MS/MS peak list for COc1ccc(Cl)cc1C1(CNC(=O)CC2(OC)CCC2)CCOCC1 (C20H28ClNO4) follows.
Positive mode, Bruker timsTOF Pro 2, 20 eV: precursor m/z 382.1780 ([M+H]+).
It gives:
ms2 <- data.frame(mz = c(350.1520, 382.1781, 282.0894, 169.0056, 239.0840, 140.0710, 221.0729, 97.0650, 112.0760),
  intensity = c(100, 32, 16, 9, 7, 6, 5, 4, 3))
CCS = 191.2
